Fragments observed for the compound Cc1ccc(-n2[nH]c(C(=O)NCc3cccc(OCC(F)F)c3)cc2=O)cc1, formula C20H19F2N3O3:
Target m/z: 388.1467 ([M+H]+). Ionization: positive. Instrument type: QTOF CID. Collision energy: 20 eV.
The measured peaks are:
mass_to_charge: [171.0620, 201.0661, 343.1257, 345.1412, 371.1205, 388.1469]
intensity: [100, 29, 7, 8, 32, 41]
ion: ["C9H9F2O+", "C11H9N2O2+", null, null, "C20H17F2N2O3+", "C20H20F2N3O3+"]
Ion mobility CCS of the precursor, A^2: 201.2
